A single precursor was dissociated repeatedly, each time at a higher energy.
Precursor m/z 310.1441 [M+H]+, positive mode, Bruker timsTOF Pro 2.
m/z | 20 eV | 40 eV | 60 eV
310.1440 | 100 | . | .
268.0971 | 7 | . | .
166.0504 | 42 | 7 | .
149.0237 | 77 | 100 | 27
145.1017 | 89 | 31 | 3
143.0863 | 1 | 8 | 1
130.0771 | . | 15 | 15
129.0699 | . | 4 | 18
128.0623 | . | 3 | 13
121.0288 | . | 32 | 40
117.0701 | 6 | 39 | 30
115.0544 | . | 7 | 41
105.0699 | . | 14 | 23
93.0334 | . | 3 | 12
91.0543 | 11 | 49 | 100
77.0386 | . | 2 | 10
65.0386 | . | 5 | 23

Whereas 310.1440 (C19H20NO3+) is the most intense fragment under gentle conditions, 91.0543 (C7H7+) prevails under harsh ones.
1. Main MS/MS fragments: 166.0504 C8H8NO3+; 149.0237 C8H5O3+; 145.1017 C11H13+; 130.0771 C10H10+; 129.0699 C10H9+; 128.0623 C10H8+; 121.0288 C7H5O2+; 117.0701 C9H9+
2. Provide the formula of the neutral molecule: C19H19NO3
3. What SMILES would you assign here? O=C(O)c1ccc(C(=O)NC(Cc2ccccc2)C2CC2)cc1
